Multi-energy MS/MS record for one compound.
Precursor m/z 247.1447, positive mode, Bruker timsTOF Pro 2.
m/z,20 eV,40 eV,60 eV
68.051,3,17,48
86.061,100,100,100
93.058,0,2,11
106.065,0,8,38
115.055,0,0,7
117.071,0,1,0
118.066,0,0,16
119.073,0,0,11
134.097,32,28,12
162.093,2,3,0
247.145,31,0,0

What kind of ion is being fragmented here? [M+H]+. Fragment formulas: 134.097 C9H12N+; 119.073 C8H9N+; 118.066 C8H8N+; 106.065 C7H8N+; 93.058 C6H7N+; 86.061 C4H8NO+; 68.051 C4H6N+. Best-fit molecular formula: C14H18N2O2. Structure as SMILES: CC1CN(C(=O)C2CC(O)CN2)c2ccccc21.
